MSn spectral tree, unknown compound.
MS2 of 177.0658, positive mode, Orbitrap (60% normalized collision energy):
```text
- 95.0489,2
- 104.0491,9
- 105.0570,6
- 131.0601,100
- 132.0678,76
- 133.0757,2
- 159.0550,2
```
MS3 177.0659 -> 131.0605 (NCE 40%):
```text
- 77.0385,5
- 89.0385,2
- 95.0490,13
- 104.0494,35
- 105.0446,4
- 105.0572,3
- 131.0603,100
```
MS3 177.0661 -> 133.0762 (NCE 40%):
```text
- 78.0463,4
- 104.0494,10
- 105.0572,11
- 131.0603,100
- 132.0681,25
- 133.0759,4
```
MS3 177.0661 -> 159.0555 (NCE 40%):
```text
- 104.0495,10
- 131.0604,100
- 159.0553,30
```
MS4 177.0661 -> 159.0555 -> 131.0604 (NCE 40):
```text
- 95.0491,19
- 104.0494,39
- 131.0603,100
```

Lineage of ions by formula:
C9H9N2O2+ -(CH2O2)-> C8H7N2+
C9H9N2O2+ -(CO2)-> C8H9N2+
C9H9N2O2+ -(H2O)-> C9H7N2O+ -(CO)-> C8H7N2+
Adduct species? [M+H]+
Which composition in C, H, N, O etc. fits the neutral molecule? C9H8N2O2
Give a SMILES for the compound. O=C(O)Cc1ccc2nc[nH]c2c1
